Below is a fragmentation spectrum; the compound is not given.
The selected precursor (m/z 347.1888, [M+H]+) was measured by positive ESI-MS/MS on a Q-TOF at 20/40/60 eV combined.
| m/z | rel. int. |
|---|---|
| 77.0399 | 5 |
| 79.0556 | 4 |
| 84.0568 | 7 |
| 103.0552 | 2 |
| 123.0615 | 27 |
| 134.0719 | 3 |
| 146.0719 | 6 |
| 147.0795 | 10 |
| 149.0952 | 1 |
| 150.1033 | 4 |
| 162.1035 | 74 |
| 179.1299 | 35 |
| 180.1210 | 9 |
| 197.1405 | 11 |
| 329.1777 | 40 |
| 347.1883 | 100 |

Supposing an [M+H]+ ion, M works out to 347.1888 - 1.0073 = 346.1815 Da.
10 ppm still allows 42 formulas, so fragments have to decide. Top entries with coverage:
C15H24F2N4O3 -0.4 ppm, 97%
C18H23FN4O2 +2.9 ppm, 100%
C11H20F2N10O +7.4 ppm, 100%
Product-ion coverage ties C18H23FN4O2 with C11H20F2N10O; formula assigned as C18H23FN4O2 (+2.9 ppm, RDBE 9).
Interpreting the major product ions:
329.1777 C18H22FN4O+, loss of water (H2O)
180.1210 C11H15FN+, loss of C7H9N3O2
123.0615 C8H8F+, loss of C10H16N4O2
84.0568 C3H6N3+, loss of C15H18FNO2
Proposed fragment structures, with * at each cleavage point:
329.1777 *C1CC(c2nncn2C)CC1CNC(=O)Cc1cc(C)ccc1F
123.0615 *Cc1cc(C)ccc1F
84.0568 *c1nncn1C
Taken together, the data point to Cc1ccc(F)c(CC(=O)NCC2CC(c3nncn3C)CC2O)c1 (C18H23FN4O2).
